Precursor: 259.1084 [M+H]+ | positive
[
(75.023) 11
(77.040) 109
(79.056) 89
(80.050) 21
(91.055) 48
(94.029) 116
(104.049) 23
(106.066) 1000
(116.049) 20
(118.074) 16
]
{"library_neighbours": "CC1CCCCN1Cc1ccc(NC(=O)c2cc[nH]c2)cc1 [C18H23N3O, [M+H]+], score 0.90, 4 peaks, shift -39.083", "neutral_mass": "258.1004", "candidate_formulas": "C8H20Cl2N4O (-1.1 ppm), C14H14N2O3 (+2.6 ppm), C8H15N6O2P (+6.6 ppm), C7H11FN8O2 (+8.6 ppm); 25 CHNOPSFCl formulas within 10 ppm", "formula": "C14H14N2O3", "fragments": "106.066 C7H8N+, 94.029 C5H4NO+, 91.055 C7H7+, 79.056 C6H7+, 77.040 C6H5+", "groups": "carboxylic acid, amide, benzene ring", "smiles": "c1cc(NC(=O)c2ccc[nH]2)ccc1CCC(=O)O", "instrument": "Bruker timsTOF Pro 2", "collision_energy": "60 eV", "ccs": "162.2"}
